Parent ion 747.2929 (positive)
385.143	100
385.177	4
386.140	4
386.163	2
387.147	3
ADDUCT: [2M+Na]+
FORMULA: C16H22N6O2S
INSTRUMENT: Bruker timsTOF Pro 2
COLLISION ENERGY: 20 eV
CCS: 274.0
